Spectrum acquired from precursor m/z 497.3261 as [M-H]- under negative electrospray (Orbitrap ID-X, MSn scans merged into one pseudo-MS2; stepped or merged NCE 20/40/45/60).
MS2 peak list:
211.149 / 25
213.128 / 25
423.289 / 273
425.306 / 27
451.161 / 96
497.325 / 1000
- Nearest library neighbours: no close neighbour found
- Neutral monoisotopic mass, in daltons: 498.3345
- Elemental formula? C31H46O5
- Formula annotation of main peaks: 423.289 C28H39O3-
- m/z 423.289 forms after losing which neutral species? C3H6O2
- What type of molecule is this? Triterpenoids
- Which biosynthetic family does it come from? Terpenoids / Triterpenoids
- Structure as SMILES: C=C(CCC(C(=O)O)C1C(O)CC2(C)C3=CCC(C(=C)C)C(C)(CCC(=O)O)C3=CCC12C)C(C)C
- Compound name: Poricoic acid A
- Give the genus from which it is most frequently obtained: Wolfiporia
